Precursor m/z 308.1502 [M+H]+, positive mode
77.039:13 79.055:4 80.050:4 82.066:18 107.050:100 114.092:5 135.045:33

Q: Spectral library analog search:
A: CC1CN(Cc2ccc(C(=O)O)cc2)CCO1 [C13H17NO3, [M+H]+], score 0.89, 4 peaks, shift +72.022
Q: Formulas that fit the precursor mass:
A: C16H21NO5 (+3.1 ppm), C14H23F2NO2S (+3.8 ppm), C11H22ClN5O3 (+5.9 ppm), C9H21F4N5S (-8.0 ppm); 23 CHNOPSFCl formulas within 10 ppm
Q: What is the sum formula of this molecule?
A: C16H21NO5
Q: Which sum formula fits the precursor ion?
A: C16H22NO5+
Q: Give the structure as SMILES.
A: COCC1CC(OC)CN1C(=O)Cc1ccc(C(=O)O)cc1
Q: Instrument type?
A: Bruker timsTOF Pro 2
Q: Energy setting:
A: 60 eV
